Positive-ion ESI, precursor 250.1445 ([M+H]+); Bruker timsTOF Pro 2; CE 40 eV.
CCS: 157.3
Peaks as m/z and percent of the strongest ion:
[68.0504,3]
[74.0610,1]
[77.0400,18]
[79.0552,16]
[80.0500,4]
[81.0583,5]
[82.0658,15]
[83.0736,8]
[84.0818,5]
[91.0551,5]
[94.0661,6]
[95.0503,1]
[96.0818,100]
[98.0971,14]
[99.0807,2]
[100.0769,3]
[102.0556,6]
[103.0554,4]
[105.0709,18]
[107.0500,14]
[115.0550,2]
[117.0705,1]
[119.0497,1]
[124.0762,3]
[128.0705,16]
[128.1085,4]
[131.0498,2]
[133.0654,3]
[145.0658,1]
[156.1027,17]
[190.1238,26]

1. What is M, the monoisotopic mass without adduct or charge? 249.1365
2. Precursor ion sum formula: C14H20NO3+
3. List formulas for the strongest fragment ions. 190.1238 C12H16NO+; 156.1027 C8H14NO2+; 128.0705 C6H10NO2+; 105.0709 C8H9+; 96.0818 C6H10N+; 82.0658 C5H8N+; 79.0552 C6H7+; 77.0400 C6H5+
4. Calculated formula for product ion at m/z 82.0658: C5H8N+
5. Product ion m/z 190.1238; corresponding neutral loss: C2H4O2
6. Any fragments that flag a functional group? 77.0400 = phenyl
7. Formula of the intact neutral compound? C14H19NO3
8. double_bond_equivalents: 6
9. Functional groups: ester, methoxy, tertiary amine, benzene ring, pyrrolidine
10. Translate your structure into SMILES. c1ccccc1OCC1CCCN1CC(=O)OC
